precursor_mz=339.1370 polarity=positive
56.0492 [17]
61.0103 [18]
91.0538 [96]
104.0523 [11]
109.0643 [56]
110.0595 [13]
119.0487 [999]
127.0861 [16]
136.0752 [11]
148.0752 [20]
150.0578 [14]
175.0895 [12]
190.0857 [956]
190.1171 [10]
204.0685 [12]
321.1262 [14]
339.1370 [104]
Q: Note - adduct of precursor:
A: [M+H]+
Q: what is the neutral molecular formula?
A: C16H22N2O4S
Q: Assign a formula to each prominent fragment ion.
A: 190.0857 C11H12NO2+; 119.0487 C8H7O+; 91.0538 C7H7+
Q: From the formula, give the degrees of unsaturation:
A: 7
Q: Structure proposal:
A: CSCCC(NC(=O)CCNC(=O)c1ccc(C)cc1)C(=O)O
Q: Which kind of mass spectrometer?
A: Orbitrap ID-X
Q: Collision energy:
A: NCE 15/20/30/60 merged
